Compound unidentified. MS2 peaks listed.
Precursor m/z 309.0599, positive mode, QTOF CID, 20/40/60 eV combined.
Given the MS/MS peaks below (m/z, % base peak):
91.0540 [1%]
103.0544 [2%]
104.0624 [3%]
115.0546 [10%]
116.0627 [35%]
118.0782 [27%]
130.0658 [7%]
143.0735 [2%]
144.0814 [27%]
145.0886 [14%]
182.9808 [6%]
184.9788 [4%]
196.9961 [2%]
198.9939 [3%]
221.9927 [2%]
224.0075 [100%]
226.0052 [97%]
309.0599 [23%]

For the [M+H]+ case the neutral comes to 309.0599 - 1.0073 = 308.0526 Da.
The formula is C14H17BrN2O (+0.6 ppm, RDBE 7).
Top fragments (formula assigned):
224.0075 C10H11BrN+, loss of C4H7NO
145.0886 C10H11N+, loss of C4H7BrNO
144.0814 C10H10N+, loss of C4H8BrNO
130.0658 C9H8N+, loss of C5H10BrNO
118.0782 C9H10+, loss of C5H8BrN2O
116.0627 C9H8+, loss of C5H10BrN2O
115.0546 C9H7+, loss of C5H11BrN2O
The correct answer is 2-(6-bromo-1,2,3,4-tetrahydroisoquinolin-2-yl)-N-cyclopropylacetamide, C14H17BrN2O, SMILES N1(CC(=O)NC2CC2)CCc2cc(Br)ccc2C1.
